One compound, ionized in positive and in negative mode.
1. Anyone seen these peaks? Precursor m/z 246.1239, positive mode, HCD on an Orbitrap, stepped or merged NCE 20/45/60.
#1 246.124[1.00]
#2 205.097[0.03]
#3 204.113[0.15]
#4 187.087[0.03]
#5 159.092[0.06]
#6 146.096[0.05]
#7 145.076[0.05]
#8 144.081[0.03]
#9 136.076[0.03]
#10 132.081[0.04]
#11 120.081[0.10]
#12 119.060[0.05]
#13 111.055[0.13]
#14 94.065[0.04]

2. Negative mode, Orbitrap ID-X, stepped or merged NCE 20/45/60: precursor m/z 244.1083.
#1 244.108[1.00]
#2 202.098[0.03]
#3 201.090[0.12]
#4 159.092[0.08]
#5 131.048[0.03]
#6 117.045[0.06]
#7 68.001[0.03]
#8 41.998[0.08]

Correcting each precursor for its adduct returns 245.1166 from 246.1239 as [M+H]+; 245.1156 from 244.1083 as [M-H]-.
Formula: C13H15N3O2. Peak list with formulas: from the [M+H]+ precursor, 204.113 C11H14N3O+, 159.092 C10H11N2+, 146.096 C10H12N+, 119.060 C7H7N2+, 111.055 C5H7N2O+. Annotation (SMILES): CC(=O)Nc1ccc(C2=NNC(=O)CC2C)cc1.
